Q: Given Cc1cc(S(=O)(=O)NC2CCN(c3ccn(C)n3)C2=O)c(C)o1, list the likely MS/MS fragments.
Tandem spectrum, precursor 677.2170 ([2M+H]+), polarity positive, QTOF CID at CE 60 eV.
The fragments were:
95.0504	100	C6H7O+
179.0961	25
143.0167	23	C6H7O2S+
111.0444	19
124.0512	19	C5H6N3O+
204.1148	15
164.0834	11	C8H10N3O+
